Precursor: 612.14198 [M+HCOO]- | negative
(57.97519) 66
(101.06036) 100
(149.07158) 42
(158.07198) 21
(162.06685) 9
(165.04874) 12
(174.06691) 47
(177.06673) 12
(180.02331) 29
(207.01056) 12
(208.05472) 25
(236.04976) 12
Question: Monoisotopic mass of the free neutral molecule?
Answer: 567.1458
Question: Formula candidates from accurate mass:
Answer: C34H27ClFNO2S (+0.5 ppm), C15H27F6N5O9S (+0.7 ppm), C24H19F2N9O6 (+2.0 ppm), C23H29N5O8S2 (-3.5 ppm), C15H25ClF3N9O9 (+3.9 ppm); 334 CHNOPSFCl formulas within 5 ppm
Question: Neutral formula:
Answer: C23H29N5O8S2
Question: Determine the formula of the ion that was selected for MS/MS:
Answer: C24H30N5O10S2-
Question: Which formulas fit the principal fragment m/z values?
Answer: 236.04976 C10H10N3O2S-; 208.05472 C9H10N3OS-; 180.02331 C7H6N3OS-; 165.04874 C8H9N2S-; 149.07158 C8H9N2O-; 101.06036 C5H9O2-; 57.97519 CNS-
Question: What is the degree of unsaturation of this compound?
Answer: 12
Question: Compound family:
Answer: Organoheterocyclic compounds > Lactams > Beta lactams
Question: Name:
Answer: Cefcapene pivoxil
Question: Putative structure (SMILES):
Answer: CCC=C(C(=O)NC1C(=O)N2C(C(=O)OCOC(=O)C(C)(C)C)=C(COC(N)=O)CSC12)c1csc(N)n1
Question: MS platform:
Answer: Orbitrap ID-X
Question: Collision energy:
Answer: NCE 60%
